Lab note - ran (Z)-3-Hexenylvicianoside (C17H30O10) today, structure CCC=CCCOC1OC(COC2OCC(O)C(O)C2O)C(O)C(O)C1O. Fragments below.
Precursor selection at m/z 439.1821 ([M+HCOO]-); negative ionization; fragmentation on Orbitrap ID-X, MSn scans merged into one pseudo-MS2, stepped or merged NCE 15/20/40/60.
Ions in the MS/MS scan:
149.0454/100
393.1743/95
89.0243/83
59.0136/44
101.0243/39
131.0349/38
44.9978/31
71.0137/27
191.0557/22
113.0244/13
119.0349/11
439.1805/8
85.0293/5
73.0293/5
179.0558/4
87.0085/3
143.0350/2
125.0245/2
